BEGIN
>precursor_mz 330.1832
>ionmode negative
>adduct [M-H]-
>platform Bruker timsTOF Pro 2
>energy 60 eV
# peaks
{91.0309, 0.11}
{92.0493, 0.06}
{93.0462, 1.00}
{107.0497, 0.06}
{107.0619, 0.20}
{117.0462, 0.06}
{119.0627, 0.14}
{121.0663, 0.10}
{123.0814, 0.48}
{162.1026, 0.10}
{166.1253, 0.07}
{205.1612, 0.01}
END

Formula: C18H25N3O3
Smiles: O=C(O)CC1(CC(=O)N2CCN(c3ccccn3)CC2)CCCC1
